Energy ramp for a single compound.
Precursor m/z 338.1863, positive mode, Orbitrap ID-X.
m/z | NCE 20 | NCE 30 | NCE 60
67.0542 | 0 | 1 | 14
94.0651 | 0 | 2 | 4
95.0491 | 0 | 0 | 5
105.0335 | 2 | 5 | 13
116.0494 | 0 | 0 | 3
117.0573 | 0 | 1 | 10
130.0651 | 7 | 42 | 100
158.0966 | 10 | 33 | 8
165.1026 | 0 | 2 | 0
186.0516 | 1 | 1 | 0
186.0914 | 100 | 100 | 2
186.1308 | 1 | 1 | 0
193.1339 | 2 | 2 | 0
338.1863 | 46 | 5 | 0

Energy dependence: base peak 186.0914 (C12H12NO+) at low CE -> 130.0651 (C9H8N+) at high CE.
{"adduct": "[M+H]+", "fragments": "186.0914 C12H12NO+, 158.0966 C11H12N+, 130.0651 C9H8N+, 117.0573 C8H7N+, 105.0335 C7H5O+, 67.0542 C5H7+", "formula": "C20H23N3O2", "smiles": "CN(CCCc1cc(-c2ccccc2)no1)C(=O)C1(C#N)CCCC1"}
